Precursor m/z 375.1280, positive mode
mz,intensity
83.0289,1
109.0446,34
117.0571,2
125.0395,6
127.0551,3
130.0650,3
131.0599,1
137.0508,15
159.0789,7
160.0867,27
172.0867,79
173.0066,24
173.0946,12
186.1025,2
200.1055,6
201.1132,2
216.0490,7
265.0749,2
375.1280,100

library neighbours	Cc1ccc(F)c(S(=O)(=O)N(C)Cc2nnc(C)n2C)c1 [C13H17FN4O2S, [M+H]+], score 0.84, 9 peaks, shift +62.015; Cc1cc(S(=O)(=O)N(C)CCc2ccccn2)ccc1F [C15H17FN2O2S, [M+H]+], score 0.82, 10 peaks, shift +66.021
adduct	[M+H]+
formula	C18H19FN4O2S
smiles	c1ccc(-c2cc(C)n(CCNS(=O)(=O)c3ccc(F)cc3C)n2)cn1
instrument	Orbitrap ID-X
collision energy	stepped or merged NCE 20/45/60
